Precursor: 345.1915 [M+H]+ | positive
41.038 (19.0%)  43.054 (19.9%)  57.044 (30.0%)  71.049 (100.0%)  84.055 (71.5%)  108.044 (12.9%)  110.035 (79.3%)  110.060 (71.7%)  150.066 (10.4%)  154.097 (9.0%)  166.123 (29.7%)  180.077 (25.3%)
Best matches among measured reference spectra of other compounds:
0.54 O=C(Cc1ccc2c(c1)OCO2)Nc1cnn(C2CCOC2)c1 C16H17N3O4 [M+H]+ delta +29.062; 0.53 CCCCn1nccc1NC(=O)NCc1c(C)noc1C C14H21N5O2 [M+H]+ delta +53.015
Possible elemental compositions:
C15H28ClF3N2O (0.0 ppm), C18H24N4O3 (-1.8 ppm), C17H32Cl2F2 (-2.0 ppm), C11H29FN6OS2 (+4.0 ppm); 23 CHNOPSFCl formulas within 5 ppm
What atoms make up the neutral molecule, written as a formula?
C18H24N4O3
For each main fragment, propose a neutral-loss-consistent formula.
180.077 C8H10N3O2+; 166.123 C10H16NO+; 110.060 C6H8NO+; 110.035 C4H4N3O+; 84.055 C3H6N3+; 71.049 C4H7O+; 43.054 C3H7+; 41.038 C3H5+
Structure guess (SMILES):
CCCCOc1ccc(NC(=O)Nc2cnn(C3CCOC3)c2)cc1
MS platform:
Orbitrap ID-X
Energy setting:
60% (normalized)
